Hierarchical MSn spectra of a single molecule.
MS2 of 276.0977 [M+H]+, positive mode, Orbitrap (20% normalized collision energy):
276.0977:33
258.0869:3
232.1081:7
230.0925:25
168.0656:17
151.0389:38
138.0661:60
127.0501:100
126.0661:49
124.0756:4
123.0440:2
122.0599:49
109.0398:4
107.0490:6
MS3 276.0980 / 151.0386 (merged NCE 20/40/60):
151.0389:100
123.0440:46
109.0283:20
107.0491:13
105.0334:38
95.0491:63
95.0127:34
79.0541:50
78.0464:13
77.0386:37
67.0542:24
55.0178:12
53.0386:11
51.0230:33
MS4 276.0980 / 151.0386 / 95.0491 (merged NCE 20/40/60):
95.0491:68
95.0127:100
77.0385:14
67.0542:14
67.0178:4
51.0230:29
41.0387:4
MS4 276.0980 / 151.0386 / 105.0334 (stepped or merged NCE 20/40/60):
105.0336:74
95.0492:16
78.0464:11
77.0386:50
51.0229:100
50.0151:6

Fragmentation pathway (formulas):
C13H14N3O4+, minus C5H7N3O gives C8H7O3+, minus C2O2 gives C6H7O+
C13H14N3O4+, minus C5H7N3O gives C8H7O3+, minus CH2O2 gives C7H5O+
Question: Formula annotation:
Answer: C13H13N3O4
Question: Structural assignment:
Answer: Cc1ncc(C(=O)N2CCc3occc3C2C(=O)O)[nH]1
